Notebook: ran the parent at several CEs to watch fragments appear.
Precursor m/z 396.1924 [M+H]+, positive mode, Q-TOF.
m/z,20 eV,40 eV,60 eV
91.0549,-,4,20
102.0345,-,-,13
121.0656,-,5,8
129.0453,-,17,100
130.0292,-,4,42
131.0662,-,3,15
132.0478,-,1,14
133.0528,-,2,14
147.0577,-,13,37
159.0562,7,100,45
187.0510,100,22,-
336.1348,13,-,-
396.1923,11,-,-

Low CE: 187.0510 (C10H7N2O2+) most intense. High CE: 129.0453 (C8H5N2+) most intense.
Q: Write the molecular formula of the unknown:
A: C22H25N3O4
Q: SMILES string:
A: COc1ccccc1C(CNC(=O)Cn1cnc2ccccc2c1=O)OC(C)C
